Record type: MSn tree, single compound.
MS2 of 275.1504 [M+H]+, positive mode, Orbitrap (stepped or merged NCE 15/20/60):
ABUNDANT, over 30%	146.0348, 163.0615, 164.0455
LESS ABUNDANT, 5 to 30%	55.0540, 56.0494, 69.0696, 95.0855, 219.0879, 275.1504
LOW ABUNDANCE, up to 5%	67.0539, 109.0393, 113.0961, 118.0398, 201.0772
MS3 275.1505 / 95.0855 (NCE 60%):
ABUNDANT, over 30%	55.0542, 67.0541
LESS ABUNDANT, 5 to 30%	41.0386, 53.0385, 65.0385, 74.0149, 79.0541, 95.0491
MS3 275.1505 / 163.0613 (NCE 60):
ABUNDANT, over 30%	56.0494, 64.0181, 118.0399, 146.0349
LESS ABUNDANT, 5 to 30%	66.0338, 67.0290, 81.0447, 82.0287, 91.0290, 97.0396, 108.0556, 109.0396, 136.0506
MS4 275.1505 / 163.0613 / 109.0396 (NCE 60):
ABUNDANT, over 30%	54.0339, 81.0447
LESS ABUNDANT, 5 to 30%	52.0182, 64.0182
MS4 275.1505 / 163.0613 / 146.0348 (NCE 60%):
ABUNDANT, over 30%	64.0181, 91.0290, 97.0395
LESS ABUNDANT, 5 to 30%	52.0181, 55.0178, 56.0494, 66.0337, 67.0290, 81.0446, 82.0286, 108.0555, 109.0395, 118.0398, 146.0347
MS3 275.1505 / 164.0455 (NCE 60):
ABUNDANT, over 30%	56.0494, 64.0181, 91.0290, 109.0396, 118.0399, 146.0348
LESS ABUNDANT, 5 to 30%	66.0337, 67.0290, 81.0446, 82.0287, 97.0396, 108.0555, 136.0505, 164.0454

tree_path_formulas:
C14H19N4O2+, minus C7H8N4O2 gives C7H11+
C14H19N4O2+, minus C7H12O gives C7H7N4O+, minus C2H2N2 gives C5H5N2O+
C14H19N4O2+, minus C7H12O gives C7H7N4O+, minus H3N gives C7H4N3O+
FORMULA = C14H18N4O2
SMILES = N(C(=O)c1cnn2cccnc12)C1CCOC(C)(C)C1
